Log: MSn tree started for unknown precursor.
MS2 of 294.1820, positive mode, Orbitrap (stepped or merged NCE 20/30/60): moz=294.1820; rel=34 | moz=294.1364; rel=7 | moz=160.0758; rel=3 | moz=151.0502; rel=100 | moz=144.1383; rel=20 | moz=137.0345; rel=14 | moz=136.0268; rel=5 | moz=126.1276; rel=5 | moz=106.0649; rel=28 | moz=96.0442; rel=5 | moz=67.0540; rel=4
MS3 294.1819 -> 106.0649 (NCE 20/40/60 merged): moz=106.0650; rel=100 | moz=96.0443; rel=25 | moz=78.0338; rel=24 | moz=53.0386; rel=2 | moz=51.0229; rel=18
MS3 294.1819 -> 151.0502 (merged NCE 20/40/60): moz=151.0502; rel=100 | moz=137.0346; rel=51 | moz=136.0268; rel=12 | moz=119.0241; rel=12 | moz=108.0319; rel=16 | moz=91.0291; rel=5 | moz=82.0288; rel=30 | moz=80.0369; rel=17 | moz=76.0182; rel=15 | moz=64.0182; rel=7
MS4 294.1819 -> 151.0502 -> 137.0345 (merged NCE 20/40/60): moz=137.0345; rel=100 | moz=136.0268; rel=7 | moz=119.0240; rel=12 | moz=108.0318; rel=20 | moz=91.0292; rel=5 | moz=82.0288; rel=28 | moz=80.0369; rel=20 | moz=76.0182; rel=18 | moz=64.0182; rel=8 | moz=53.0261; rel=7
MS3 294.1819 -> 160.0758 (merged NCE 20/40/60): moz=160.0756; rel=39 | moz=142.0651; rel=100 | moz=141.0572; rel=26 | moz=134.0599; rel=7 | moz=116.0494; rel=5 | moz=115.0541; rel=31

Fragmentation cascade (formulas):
C15H24N3O3+ -(C8H16N2O3)-> C7H8N+
C15H24N3O3+ -(C8H17NO)-> C7H7N2O2+ -(CH2)-> C6H5N2O2+
adduct: [M+H]+
formula: C15H23N3O3
smiles: COc1cc(NC(=O)N2CCC(O)CC(C)(C)C2)ccn1
